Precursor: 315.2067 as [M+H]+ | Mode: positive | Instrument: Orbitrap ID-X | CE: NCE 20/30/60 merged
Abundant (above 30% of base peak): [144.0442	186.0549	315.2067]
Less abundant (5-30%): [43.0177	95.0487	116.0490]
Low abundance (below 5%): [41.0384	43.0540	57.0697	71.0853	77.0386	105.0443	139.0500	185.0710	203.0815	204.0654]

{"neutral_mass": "314.1994", "diagnostic_ions": "77.0386 = phenyl; 57.0697 = butyl cation", "formula": "C19H26N2O2", "rdbe": "8", "smiles": "c1cccc(-c2noc(C)c2C(=O)NCC(CC)CCCC)c1", "name": "N-(2-ethylhexyl)-5-methyl-3-phenyl-1,2-oxazole-4-carboxamide"}
